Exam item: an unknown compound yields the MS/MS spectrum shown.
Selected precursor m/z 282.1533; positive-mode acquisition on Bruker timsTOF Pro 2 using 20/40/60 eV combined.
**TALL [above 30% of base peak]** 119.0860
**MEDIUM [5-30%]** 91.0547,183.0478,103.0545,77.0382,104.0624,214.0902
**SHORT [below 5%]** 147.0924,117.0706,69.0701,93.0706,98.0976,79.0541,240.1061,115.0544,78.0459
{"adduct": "[M+H]+", "formula": "C15H23NO2S", "smiles": "Cc1cc(C)c(S(=O)(=O)N(C)C(C)C2CC2)c(C)c1", "name": "N-(1-cyclopropylethyl)-N,2,4,6-tetramethylbenzene-1-sulfonamide"}
